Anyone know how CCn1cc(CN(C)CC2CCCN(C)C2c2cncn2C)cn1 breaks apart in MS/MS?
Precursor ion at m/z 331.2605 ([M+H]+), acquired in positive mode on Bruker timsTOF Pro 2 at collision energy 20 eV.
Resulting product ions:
- above 30% of base peak: 109.0763 110.0966 152.1184 331.2609
- 5-30%: 83.0603 256.2023
